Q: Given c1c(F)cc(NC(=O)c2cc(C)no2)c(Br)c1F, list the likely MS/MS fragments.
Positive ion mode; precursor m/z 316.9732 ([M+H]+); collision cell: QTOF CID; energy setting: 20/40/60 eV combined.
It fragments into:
82.0293:57[C4H4NO+] 84.0450:164[C4H6NO+] 100.0122:59 110.0238:26[C5H4NO2+] 112.0124:50[C6H2F2+] 127.0235:650[C6H3F2N+] 140.0314:47[C7H4F2N+] 155.0186:427[C7H3F2NO+] 178.9308:165 185.9358:605 190.9304:56[C6H2BrF2+] 205.9417:517[C6H3BrF2N+] 210.0600:35[C10H8F2N2O+] 217.9418:76[C7H3BrF2N+] 233.9363:866[C7H3BrF2NO+] 275.9463:65 288.9788:51[C10H8BrF2N2O+] 316.9734:999[C11H8BrF2N2O2+]
